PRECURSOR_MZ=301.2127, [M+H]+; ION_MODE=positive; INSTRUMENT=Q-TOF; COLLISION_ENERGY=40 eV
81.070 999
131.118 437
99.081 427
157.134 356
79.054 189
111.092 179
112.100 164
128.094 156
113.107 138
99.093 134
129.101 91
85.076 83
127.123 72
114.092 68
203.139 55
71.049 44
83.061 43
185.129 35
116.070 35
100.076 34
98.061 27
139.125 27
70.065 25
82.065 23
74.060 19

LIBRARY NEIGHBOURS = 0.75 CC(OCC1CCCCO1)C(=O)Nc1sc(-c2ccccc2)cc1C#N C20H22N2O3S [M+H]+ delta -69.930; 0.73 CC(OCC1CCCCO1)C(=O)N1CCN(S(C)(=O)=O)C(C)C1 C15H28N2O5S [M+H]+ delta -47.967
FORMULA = C15H28N2O4
SMILES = OCCC1CN(C(=O)C(C)OCC2CCCCO2)CCN1
